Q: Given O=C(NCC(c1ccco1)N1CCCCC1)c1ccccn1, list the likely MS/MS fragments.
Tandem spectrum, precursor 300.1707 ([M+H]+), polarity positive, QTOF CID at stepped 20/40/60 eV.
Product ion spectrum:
(78.034, 69%)[C5H4N+] (81.034, 5%)[C5H5O+] (86.097, 7%)[C5H12N+] (106.029, 16%)[C6H4NO+] (169.076, 3%)[C11H9N2+] (187.087, 3%)[C11H11N2O+] (197.071, 34%)[C12H9N2O+] (198.069, 8%) (215.082, 100%)[C12H11N2O2+] (300.171, 8%)[C17H22N3O2+]
Ion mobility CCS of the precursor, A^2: 168.8
